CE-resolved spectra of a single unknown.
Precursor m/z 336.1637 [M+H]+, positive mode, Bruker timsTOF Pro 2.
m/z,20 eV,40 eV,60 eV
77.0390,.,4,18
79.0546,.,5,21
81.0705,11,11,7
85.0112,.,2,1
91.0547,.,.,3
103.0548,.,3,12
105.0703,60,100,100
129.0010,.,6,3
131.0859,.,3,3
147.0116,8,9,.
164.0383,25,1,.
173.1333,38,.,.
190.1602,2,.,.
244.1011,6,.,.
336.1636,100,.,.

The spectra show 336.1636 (C18H26NO3S+) as the strongest signal at low energy, with 105.0703 (C8H9+) taking its place at high energy.
1. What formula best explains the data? C18H25NO3S
2. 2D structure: Cc1cccc(C2(CNC(=O)C3CCS(=O)(=O)C3)CCCC2)c1
